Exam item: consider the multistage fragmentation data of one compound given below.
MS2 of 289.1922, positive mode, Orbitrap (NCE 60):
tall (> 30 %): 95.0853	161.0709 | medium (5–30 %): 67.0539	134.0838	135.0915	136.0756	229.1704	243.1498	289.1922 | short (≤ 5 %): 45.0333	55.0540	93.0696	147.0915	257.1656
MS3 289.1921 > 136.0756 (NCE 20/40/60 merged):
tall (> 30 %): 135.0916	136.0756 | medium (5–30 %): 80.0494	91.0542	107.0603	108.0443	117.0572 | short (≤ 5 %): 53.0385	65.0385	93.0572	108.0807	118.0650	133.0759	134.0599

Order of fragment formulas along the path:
C17H25N2O2+ -(C9H15NO)-> C8H10NO+
Question: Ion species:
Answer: [M+H]+
Question: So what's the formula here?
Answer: C17H24N2O2
Question: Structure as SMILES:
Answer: C(OC)C1(C(=O)Nc2cnc3c(c2)CCC3)CCCCC1
